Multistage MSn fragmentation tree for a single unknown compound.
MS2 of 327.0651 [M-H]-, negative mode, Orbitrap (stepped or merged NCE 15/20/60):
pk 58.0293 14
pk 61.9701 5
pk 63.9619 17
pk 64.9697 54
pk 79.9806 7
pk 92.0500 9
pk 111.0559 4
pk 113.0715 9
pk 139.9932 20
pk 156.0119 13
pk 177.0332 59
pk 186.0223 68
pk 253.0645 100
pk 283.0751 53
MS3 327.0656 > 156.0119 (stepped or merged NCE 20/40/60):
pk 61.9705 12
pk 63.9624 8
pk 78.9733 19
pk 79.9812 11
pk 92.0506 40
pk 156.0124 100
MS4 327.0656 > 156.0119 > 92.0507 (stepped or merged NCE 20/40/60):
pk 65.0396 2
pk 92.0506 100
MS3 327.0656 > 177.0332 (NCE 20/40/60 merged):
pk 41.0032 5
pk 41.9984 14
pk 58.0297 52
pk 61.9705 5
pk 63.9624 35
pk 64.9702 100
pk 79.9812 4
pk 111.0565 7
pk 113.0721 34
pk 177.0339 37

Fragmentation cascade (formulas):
C13H15N2O6S- -(C7H9NO4)-> C6H6NO2S-
C13H15N2O6S- -(C8H6O3)-> C5H9N2O3S-
1. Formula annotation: C13H16N2O6S
2. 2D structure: COc1ccc(S(=O)(=O)NC2CC(=O)N(C)C2)cc1C(=O)O
3. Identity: 2-methoxy-5-[(1-methyl-5-oxopyrrolidin-3-yl)sulfamoyl]benzoic acid
